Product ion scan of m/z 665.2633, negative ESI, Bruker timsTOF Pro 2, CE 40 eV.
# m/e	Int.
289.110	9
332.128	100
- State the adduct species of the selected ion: [2M-H]-
- From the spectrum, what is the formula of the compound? C16H20ClN5O
- What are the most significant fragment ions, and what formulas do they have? 332.128 C16H19ClN5O-
